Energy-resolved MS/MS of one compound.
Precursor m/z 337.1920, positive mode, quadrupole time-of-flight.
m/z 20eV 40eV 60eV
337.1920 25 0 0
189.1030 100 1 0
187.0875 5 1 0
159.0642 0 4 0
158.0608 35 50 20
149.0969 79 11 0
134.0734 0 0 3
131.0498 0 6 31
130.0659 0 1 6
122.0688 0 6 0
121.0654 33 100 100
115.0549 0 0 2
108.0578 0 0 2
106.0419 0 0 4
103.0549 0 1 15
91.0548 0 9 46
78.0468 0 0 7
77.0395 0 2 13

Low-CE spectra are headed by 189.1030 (C11H13N2O+); high-CE spectra are headed by 121.0654 (C8H9O+).
{"adduct": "[M+H]+", "fragments": "189.1030 C11H13N2O+, 158.0608 C10H8NO+, 149.0969 C10H13O+, 131.0498 C9H7O+, 121.0654 C8H9O+, 103.0549 C8H7+, 91.0548 C7H7+, 77.0395 C6H5+", "formula": "C21H24N2O2", "smiles": "CCC(c1cccc(OC)c1)N(C)Cc1cc2ccccc2c(=O)[nH]1"}
